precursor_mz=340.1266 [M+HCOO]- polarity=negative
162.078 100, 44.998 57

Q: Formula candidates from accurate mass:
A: C12H23ClFN3S (-0.4 ppm), C12H17N5O4 (+1.2 ppm), C12H25NO3S2 (+2.7 ppm), C13H13N9 (-3.4 ppm), C14H24Cl2FN (+4.8 ppm); 9 CHNOPSFCl formulas within 5 ppm
Q: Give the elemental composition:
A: C12H17N5O4
Q: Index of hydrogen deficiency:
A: 7
Q: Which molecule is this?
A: N6,N6-Dimethyladenosine
Q: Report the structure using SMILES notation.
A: CN(C)c1ncnc2c1ncn2C1OC(CO)C(O)C1O
Q: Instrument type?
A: Orbitrap ID-X
Q: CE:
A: 20% (normalized)
